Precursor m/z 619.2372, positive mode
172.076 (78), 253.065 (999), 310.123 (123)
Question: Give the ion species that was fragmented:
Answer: [2M+H]+
Question: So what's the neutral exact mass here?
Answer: 309.1147
Question: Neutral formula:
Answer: C14H19N3O3S
Question: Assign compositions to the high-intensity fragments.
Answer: 172.076 C11H10NO+
Question: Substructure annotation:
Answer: amide; sulfonamide; benzene ring
Question: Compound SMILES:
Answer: c1(CN(C2CC2)S(N)(=O)=O)ccc(C(=O)NC2CC2)cc1
Question: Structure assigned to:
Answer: N-cyclopropyl-4-{[cyclopropyl(sulfamoyl)amino]methyl}benzamide
Question: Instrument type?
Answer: Bruker timsTOF Pro 2
Question: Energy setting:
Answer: 40 eV
Question: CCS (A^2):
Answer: 229.2
